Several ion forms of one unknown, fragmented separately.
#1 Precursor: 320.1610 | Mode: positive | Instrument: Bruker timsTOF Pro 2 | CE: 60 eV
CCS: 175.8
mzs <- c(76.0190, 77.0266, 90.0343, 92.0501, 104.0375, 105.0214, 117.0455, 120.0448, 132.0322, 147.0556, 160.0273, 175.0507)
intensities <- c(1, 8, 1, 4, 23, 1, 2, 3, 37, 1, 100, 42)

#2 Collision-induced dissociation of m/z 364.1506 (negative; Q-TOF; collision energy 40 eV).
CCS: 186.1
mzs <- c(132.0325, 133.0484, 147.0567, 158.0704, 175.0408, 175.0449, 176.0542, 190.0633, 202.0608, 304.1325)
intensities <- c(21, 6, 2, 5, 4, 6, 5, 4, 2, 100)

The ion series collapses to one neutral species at 319.1537 from 320.1610 as [M+H]+, 319.1524 from 364.1506 as [M+HCOO]-.
Q: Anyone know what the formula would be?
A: C16H21N3O4
Q: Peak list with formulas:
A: from the [M+HCOO]- precursor, 304.1325 C15H18N3O4-; 190.0633 C9H8N3O2-; 158.0704 C9H8N3-; 132.0325 C7H4N2O-
Q: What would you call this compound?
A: N-[2-(3-hydroxyoxan-3-yl)ethyl]-4-methoxypyrazolo[1,5-a]pyridine-3-carboxamide
Q: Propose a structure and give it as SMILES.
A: COc1cccn2ncc(C(=O)NCCC3(O)CCCOC3)c12
